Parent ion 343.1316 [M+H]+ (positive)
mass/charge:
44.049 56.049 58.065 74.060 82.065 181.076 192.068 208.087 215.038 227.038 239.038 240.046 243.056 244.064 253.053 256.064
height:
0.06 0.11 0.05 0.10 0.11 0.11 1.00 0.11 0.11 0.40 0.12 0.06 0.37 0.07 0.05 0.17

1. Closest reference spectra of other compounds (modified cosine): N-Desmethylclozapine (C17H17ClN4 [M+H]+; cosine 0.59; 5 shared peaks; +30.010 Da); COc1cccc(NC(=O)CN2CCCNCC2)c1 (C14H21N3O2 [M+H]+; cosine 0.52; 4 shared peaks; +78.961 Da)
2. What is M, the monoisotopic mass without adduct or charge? 342.1247
3. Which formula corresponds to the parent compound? C18H19ClN4O
4. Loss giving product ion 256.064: C4H9NO
5. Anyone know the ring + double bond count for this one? 11
6. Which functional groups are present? aniline nitrogen, benzene ring, piperazine, aryl chloride
7. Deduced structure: C[N+]1([O-])CCN(C2=Nc3cc(Cl)ccc3Nc3ccccc32)CC1
8. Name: Clozapine N-oxide
9. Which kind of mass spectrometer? Orbitrap ID-X
10. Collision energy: NCE 60
